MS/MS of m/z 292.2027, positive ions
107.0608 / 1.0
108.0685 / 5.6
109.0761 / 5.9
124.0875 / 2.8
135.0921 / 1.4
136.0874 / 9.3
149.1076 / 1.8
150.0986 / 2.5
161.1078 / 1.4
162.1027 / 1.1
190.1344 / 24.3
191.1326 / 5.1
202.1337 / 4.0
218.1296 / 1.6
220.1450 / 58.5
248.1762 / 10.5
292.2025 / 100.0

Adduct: [M+H]+
Neutral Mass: 291.1947
Candidate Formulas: C9H25N9S (+0.2 ppm), C16H25N3O2 (+2.6 ppm), C15H30ClNO2 (-3.7 ppm), C11H23F2N7 (-9.9 ppm); 9 CHNOPSFCl formulas within 10 ppm
Formula: C16H25N3O2
Smiles: CCOC1CC(O)C12CCN(c1cc(C)nc(C)n1)CC2
Instrument: Bruker timsTOF Pro 2
Collision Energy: 20/40/60 eV combined
Ccs: 174.6
